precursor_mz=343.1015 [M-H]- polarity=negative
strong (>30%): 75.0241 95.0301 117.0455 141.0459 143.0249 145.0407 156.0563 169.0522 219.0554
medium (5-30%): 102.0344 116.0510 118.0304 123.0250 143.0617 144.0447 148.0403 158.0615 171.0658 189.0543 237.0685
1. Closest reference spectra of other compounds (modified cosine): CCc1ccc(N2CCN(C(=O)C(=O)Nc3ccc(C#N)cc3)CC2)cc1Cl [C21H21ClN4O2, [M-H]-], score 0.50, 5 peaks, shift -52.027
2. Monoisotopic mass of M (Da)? 344.1085
3. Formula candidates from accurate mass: C17H14F2N4O2 (+0.9 ppm), C12H12N10O3 (-1.8 ppm), C9H18F2N6O4S (+2.7 ppm), C9H18F6N4OS (-5.2 ppm); 88 CHNOPSFCl formulas within 10 ppm
4. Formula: C17H14F2N4O2
5. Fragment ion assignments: 169.0522 C9H5N4-; 156.0563 C9H6N3-; 141.0459 C9H5N2-; 123.0250 C7H4FO-; 118.0304 C7H4NO-; 102.0344 C7H4N-; 95.0301 C6H4F-; 75.0241 C6H3-
6. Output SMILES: Cn1cnnc1-c1ccccc1NC(=O)c1cccc(OC(F)F)c1
7. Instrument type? Bruker timsTOF Pro 2
8. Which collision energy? 60 eV
9. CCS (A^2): 177.1
